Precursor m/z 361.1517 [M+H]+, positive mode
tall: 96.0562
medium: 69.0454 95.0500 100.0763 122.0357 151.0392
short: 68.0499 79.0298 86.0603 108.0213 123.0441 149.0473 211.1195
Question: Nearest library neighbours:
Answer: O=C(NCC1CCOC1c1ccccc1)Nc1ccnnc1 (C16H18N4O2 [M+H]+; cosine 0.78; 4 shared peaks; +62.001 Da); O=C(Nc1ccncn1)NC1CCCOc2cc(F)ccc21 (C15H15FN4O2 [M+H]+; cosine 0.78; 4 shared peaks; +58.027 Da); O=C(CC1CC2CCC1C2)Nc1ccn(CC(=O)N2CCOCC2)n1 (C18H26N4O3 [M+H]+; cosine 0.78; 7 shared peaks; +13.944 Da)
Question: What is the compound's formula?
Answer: C17H20N4O5
Question: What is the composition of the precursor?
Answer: C17H21N4O5+
Question: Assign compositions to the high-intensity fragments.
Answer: 151.0392 C8H7O3+; 122.0357 C5H4N3O+; 100.0763 C5H10NO+; 96.0562 C4H6N3+; 95.0500 C6H7O+; 79.0298 C4H3N2+; 69.0454 C3H5N2+
Question: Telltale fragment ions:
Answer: 100.0763 = methylene-morpholinium
Question: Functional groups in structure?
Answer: amide, phenol, methoxy, benzene ring, morpholine, pyrazole
Question: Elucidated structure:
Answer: COc1ccc(C(=O)Nc2ccn(CC(=O)N3CCOCC3)n2)c(O)c1
Question: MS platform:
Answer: Bruker timsTOF Pro 2
Question: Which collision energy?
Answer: 60 eV
Question: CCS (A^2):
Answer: 191.8
